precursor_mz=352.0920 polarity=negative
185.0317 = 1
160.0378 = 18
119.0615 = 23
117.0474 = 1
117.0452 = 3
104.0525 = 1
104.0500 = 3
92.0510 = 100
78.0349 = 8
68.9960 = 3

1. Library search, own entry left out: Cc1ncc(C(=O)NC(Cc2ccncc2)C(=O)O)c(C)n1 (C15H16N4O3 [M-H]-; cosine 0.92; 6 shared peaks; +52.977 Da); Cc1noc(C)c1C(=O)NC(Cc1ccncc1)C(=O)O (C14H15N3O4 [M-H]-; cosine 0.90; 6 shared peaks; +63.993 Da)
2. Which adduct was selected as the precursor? [M-H]-
3. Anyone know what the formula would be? C16H14F3N3O3
4. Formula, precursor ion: C16H13F3N3O3-
5. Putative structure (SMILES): Cc1nc(C(F)(F)F)ccc1C(=O)NC(Cc1ccncc1)C(=O)O
6. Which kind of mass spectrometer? Bruker timsTOF Pro 2
7. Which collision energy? 60 eV
8. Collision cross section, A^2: 178.7
